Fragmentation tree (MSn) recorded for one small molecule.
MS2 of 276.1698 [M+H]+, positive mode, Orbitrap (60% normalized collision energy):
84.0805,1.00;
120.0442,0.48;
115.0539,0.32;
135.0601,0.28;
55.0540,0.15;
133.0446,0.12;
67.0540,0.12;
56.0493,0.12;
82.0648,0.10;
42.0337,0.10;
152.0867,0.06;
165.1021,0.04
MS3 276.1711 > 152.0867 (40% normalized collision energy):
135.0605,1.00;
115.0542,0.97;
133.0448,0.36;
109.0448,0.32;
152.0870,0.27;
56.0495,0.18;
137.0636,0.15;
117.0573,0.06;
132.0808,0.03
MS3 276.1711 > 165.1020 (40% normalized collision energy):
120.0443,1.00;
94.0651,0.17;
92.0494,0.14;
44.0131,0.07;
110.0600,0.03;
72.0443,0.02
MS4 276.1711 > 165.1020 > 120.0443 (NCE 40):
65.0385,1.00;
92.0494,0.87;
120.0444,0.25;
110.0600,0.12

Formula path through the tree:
C15H22N3O2+ -(C6H9NO)-> C9H13N2O+ -(C2H7N)-> C7H6NO+
FORMULA	C15H21N3O2
SMILES	CCNC(=O)c1ccc(NC(=O)C2(C)CCNC2)cc1
